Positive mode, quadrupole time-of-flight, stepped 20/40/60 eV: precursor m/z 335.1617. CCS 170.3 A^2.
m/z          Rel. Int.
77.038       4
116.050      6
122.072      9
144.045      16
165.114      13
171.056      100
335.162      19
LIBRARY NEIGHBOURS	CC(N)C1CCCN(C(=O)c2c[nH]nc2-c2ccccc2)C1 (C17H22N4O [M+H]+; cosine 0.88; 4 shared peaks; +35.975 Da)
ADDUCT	[M+H]+
NEUTRAL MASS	334.1542
CANDIDATE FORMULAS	C18H18N6O (+0.6 ppm), C20H24F2S (-6.7 ppm), C18H23FN2OS (+8.7 ppm), C15H22N6OS (-9.4 ppm); 49 CHNOPSFCl formulas within 10 ppm
FORMULA	C18H18N6O
SMILES	O=C(c1c[nH]nc1-c1ccccc1)N1CCN(c2cnccn2)CC1
